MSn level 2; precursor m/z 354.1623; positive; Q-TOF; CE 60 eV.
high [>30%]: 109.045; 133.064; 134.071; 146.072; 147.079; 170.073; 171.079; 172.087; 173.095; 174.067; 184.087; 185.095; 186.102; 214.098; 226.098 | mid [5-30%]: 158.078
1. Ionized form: [M+H]+
2. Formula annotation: C20H20FN3O2
3. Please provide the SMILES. O=C(CCc1ccc(F)cc1)Nc1ccc2[nH]c(C3CCCO3)nc2c1
